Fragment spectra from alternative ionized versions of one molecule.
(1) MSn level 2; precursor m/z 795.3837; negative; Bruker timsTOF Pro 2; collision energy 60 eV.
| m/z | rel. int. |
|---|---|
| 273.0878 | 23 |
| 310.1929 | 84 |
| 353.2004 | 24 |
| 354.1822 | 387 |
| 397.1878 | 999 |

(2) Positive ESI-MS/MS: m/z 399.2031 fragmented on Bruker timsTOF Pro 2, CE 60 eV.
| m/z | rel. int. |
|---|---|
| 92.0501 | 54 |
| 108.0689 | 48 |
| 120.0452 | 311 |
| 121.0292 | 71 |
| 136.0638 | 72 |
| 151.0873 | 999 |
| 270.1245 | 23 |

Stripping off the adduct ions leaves 398.1955 from 795.3837 as [2M-H]-; 398.1958 from 399.2031 as [M+H]+.
What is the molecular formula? C21H26N4O4. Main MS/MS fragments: from the [M+H]+ precursor, 151.0873 C8H11N2O+, 136.0638 C7H8N2O+, 121.0292 C7H5O2+, 120.0452 C7H6NO+, 92.0501 C6H6N+. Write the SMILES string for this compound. CC(C)(C)c1cc(C(=O)Nc2ccc(C(=O)N3CCC(C(=O)O)CC3)cc2)[nH]n1.
